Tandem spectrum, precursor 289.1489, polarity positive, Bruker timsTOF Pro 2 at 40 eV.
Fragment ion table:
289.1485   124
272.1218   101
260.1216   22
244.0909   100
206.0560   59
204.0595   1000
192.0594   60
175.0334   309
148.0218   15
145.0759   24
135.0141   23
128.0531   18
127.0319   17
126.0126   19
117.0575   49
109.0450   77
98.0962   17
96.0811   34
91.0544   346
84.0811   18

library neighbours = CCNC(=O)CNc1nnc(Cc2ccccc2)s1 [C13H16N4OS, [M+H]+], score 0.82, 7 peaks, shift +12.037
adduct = [M+H]+
formula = C15H20N4S
neutral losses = H3N (ammonia) to 272.1218
diagnostic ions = 91.0544 = benzyl/tropylium
smiles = CC1(CN)CCN(c2nnc(Cc3ccccc3)s2)C1
